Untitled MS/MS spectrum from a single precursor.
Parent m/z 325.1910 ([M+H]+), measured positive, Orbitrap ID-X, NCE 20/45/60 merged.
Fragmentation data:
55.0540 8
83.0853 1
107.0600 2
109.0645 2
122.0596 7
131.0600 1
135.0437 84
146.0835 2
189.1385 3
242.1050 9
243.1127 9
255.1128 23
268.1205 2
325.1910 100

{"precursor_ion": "C20H25N2O2+", "fragments": "255.1128 C15H15N2O2+, 242.1050 C14H14N2O2+, 135.0437 C8H7O2+", "diagnostic_ions": "135.0437 = methylenedioxybenzyl or methoxybenzoyl", "formula": "C20H24N2O2", "rdbe": "10", "smiles": "COc1ccc(C(=O)Nc2ccc(N3CCCCC3C)cc2)cc1"}
